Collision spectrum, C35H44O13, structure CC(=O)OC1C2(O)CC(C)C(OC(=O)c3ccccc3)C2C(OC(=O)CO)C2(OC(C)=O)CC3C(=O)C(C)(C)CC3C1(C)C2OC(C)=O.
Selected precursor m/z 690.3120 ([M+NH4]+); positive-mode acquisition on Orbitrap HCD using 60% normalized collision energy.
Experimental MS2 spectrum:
95.0490 / 32, 95.0853 / 31, 105.0333 / 100, 105.0697 / 29, 157.1011 / 22, 183.1168 / 35, 187.1121 / 25, 195.1170 / 34, 197.1324 / 25, 207.1171 / 33, 211.1121 / 28, 223.1120 / 23
